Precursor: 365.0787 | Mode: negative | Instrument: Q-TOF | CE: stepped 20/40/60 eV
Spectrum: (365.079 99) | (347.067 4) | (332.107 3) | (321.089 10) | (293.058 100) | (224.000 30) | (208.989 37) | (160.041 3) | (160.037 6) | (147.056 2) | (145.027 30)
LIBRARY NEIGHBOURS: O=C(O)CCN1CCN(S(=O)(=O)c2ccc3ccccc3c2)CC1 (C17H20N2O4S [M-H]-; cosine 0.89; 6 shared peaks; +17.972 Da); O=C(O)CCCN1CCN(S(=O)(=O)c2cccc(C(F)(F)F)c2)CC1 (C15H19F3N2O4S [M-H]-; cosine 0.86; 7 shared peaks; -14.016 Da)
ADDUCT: [M-H]-
NEUTRAL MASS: 366.0861
FORMULA: C14H17F3N2O4S
PRECURSOR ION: C14H16F3N2O4S-
FRAGMENTS: 347.067 C14H14F3N2O3S-, 321.089 C13H16F3N2O2S-, 293.058 C11H12F3N2O2S-, 224.000 C7H5F3NO2S-, 208.989 C7H4F3O2S-, 145.027 C7H4F3-
NEUTRAL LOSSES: H2O (water) to 347.067, CO2 (carbon dioxide) to 321.089
SMILES: O=C(O)CCN1CCN(S(=O)(=O)c2cccc(C(F)(F)F)c2)CC1
NAME: 3-{4-[3-(trifluoromethyl)benzenesulfonyl]piperazin-1-yl}propanoic acid
